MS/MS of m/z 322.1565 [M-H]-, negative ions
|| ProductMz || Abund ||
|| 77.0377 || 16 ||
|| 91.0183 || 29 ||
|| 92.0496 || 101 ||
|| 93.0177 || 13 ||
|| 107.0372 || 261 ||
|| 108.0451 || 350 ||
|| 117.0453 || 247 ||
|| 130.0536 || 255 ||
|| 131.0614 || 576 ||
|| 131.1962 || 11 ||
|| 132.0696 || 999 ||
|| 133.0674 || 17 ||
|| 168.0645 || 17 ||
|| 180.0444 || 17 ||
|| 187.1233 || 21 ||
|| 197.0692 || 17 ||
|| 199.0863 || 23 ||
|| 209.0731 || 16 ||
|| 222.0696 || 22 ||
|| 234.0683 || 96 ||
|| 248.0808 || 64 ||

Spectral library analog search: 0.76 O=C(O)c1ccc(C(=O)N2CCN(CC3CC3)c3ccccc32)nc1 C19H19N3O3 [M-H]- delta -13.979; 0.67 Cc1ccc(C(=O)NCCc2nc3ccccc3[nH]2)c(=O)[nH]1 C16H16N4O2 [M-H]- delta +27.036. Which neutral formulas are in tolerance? C19H21N3O2 (+1.2 ppm), C13H26ClN3O4 (+8.0 ppm), C16H25N3O2S (-9.2 ppm); 28 CHNOPSFCl formulas within 10 ppm. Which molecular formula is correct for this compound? C19H21N3O2. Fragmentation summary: 132.0696 C8H8N2-; 131.0614 C8H7N2-; 108.0451 C6H6NO-. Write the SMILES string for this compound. Cc1ccc(C(=O)N2CCN(CC3CC3)c3ccccc32)c(=O)[nH]1. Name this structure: 3-[4-(cyclopropylmethyl)-1,2,3,4-tetrahydroquinoxaline-1-carbonyl]-6-methyl-1,2-dihydropyridin-2-one. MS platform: Bruker timsTOF Pro 2. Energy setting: 60 eV. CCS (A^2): 180.1.
